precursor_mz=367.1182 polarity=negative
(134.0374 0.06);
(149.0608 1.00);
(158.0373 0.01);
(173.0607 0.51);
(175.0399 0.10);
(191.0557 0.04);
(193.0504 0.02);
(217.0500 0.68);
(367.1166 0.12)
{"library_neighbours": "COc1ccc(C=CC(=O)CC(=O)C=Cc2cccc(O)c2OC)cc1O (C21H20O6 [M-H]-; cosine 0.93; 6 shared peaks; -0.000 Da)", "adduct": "[M-H]-", "formula": "C21H20O6", "precursor_ion": "C21H19O6-", "fragments": "217.0500 C12H9O4-, 173.0607 C11H9O2-, 149.0608 C9H9O2-", "np_class": "Shikimates and Phenylpropanoids > Diarylheptanoids", "smiles": "COc1cc(C=CC(=O)C=C(O)C=Cc2ccc(O)c(OC)c2)ccc1O", "name": "(1E,4Z,6E)-5-hydroxy-1,7-bis(4-hydroxy-3-methoxyphenyl)hepta-1,4,6-trien-3-one", "main_family": "Zingiberaceae", "instrument": "Orbitrap ID-X", "collision_energy": "NCE 20%"}
